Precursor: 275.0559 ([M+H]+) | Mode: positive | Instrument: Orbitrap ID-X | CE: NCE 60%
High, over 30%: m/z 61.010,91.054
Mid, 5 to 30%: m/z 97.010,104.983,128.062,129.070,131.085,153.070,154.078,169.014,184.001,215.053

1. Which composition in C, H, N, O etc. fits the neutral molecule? C15H14OS2
2. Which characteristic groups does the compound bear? ketone, thioether, benzene ring
3. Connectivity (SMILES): O=C1C(=Cc2ccccc2)CCC1=C1SCCS1
